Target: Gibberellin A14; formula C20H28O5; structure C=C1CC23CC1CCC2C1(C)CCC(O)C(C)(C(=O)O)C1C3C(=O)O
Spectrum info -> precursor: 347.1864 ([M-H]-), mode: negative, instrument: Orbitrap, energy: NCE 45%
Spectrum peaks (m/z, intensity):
picco 303.1950: 100.0
picco 347.1841: 65.9
picco 259.2055: 22.9
picco 285.1848: 22.1
picco 329.1739: 14.3
picco 257.1902: 13.4
picco 229.1590: 10.0
picco 255.1744: 5.6
picco 273.1485: 3.7
picco 217.1227: 3.6
picco 73.0294: 3.2
picco 44.9980: 2.4
